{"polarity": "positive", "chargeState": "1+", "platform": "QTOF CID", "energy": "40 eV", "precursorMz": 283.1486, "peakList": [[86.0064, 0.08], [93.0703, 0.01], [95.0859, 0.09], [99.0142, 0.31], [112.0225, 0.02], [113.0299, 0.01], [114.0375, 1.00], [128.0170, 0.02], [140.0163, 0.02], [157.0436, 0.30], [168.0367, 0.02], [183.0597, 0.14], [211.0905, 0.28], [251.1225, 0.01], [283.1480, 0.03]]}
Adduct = [M+H]+
Neutral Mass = 282.1402
Formula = C14H22N2O2S
Smiles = CCc1ncc(C(=O)NC2CC(C)(OC)C2(C)C)s1
